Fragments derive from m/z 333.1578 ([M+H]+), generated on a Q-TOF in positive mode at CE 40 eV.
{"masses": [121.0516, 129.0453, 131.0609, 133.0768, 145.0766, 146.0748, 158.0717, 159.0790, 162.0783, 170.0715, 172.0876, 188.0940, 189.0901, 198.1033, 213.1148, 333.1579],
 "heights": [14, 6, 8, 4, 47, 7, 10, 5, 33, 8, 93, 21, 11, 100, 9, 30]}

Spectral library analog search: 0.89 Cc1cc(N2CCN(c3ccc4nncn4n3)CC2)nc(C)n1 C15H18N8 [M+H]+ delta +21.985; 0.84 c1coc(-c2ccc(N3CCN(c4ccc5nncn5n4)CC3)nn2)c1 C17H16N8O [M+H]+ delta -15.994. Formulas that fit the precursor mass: C17H16N8 (+2.2 ppm), C15H25ClF4O (-7.5 ppm), C13H24ClF3N2O2 (+8.1 ppm); 49 CHNOPSFCl formulas within 10 ppm. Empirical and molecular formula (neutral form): C17H16N8. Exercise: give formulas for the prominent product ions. 198.1033 C12H12N3+; 188.0940 C9H10N5+; 172.0876 C10H10N3+; 162.0783 C7H8N5+; 121.0516 C5H5N4+. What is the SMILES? c12ccc(N3CCN(c4ncnc5ccccc45)CC3)nn1cnn2.
